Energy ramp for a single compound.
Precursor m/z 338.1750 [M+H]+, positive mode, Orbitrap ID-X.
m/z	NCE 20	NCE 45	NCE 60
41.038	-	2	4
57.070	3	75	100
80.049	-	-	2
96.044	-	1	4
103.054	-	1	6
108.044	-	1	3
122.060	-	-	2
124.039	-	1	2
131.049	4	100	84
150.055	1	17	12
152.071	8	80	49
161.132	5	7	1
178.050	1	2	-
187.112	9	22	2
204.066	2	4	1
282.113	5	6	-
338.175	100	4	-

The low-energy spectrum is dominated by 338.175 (C21H24NO3+), the high-energy spectrum by 57.070 (C4H9+).
{"fragments": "187.112 C13H15O+, 152.071 C8H10NO2+, 150.055 C8H8NO2+, 131.049 C9H7O+, 57.070 C4H9+", "formula": "C21H23NO3", "smiles": "CC(C)(C)c1ccc(C=CC(=O)Nc2ccc3c(c2)OCCO3)cc1"}
